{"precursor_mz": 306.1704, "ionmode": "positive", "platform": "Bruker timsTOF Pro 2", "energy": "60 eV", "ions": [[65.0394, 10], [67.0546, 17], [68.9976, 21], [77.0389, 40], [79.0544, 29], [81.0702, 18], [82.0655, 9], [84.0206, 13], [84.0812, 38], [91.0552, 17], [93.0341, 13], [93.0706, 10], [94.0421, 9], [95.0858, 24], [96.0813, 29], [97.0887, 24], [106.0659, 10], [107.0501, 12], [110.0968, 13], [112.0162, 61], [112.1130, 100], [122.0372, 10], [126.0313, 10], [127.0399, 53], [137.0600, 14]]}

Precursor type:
[M+H]+
Which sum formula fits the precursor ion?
C17H24NO4+
What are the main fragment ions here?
127.0399 C6H7O3+; 112.1130 C7H14N+; 96.0813 C6H10N+; 84.0812 C5H10N+; 77.0389 C6H5+
Identify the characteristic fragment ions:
84.0812 = tetrahydropyridinium (piperidine type)
From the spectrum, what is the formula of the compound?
C17H23NO4
Exam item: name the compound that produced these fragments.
2-[3,3-dimethyl-2-(prop-2-en-1-yl)piperidine-1-carbonyl]-5-methoxy-4H-pyran-4-one
Candidate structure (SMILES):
C=CCC1N(C(=O)c2cc(=O)c(OC)co2)CCCC1(C)C
